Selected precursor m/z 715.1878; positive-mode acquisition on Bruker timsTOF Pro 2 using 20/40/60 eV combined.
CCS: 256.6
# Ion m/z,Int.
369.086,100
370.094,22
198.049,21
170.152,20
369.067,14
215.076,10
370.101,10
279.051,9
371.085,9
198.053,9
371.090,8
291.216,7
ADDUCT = [2M+Na]+
NEUTRAL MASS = 346.0987
FORMULA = C17H18N2O4S
FRAGMENTS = 198.053 C10H9NNaO2+
SMILES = O=C(O)CC(NC(=O)c1cc2c([nH]c1=O)CCCC2)c1cccs1
